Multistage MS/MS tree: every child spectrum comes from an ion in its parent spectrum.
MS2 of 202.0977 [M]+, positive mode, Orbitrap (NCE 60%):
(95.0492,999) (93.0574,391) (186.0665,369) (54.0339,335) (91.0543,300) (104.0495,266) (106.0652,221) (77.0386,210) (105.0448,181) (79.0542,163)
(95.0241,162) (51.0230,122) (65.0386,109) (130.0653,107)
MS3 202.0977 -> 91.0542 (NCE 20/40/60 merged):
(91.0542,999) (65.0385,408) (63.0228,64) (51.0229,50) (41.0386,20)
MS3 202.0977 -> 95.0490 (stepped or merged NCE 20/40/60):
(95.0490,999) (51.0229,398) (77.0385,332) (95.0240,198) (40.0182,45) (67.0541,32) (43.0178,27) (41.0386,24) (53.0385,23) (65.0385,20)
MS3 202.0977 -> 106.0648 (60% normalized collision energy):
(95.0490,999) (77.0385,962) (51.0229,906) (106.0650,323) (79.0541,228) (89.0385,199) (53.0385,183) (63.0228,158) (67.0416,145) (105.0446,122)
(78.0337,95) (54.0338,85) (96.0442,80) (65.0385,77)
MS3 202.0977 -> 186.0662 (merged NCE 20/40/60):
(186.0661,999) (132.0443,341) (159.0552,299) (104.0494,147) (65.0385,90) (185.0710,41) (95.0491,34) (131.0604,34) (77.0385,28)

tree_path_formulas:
C11H12N3O+ -(CH4)-> C10H8N3O+
Q: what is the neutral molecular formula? C11H12N3O+
What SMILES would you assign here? COc1cc(N)cn[n+]1-c1ccccc1
Library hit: amezinium
